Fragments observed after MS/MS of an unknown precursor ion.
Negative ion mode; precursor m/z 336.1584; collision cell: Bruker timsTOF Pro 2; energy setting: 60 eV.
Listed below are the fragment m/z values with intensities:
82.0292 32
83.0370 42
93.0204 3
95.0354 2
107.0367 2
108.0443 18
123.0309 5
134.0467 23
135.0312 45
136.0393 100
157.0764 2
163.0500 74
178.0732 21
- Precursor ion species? [M-H]-
- Formula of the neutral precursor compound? C17H19N7O
- SMILES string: CCC(Nc1cc(COC)nc2ncnn12)c1nc2ccccc2[nH]1
